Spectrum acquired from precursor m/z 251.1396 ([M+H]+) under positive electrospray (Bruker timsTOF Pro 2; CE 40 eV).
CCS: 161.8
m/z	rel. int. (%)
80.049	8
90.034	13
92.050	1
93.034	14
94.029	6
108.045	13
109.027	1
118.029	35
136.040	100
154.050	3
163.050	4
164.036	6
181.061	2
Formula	C13H18N2O3
Smiles	Cc1nc(C(=O)NC(C)C(C)C)ccc1C(=O)O
